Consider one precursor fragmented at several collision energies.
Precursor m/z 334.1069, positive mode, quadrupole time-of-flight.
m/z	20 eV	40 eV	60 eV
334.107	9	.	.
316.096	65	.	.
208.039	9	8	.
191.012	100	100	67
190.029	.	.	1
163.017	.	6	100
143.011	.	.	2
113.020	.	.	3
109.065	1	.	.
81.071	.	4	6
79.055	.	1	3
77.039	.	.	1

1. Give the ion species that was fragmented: [M+H]+
2. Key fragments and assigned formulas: 316.096 C15H14F4NO2+
3. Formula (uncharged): C15H15F4NO3
4. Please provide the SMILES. O=C(NC1CCC(C(=O)O)CC1)c1cc(C(F)(F)F)ccc1F
